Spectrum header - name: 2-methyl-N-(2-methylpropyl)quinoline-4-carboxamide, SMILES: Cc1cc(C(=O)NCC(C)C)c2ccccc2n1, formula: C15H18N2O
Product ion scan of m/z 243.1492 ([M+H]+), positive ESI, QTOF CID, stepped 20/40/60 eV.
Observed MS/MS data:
(77.039, 7)
(103.055, 4)
(115.055, 7)
(117.058, 4)
(128.050, 8)
(142.066, 6)
(143.074, 41)
(144.081, 32)
(159.092, 8)
(160.077, 14)
(187.088, 13)
(243.150, 100)
